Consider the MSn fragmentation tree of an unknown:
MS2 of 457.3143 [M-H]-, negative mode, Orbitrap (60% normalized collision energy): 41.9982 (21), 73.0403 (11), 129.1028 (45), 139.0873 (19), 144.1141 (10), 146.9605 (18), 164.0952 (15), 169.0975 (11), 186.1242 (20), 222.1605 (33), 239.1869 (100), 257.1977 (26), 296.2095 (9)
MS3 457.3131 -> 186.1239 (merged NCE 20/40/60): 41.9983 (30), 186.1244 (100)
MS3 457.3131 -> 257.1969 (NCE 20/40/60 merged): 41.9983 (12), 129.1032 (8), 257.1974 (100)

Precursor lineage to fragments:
C21H41N6O5- -(C13H25N3O3)-> C8H16N3O2-
C21H41N6O5- -(C9H16N2O3)-> C12H25N4O2-
- Formula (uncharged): C21H42N6O5
- Substance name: LSKL, Inhibitor of Thrombospondin (TSP-1)
- Compound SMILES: O=C(NC(CCCCN)C(=O)NC(CC(C)C)C(N)=O)C(CO)NC(=O)C(N)CC(C)C
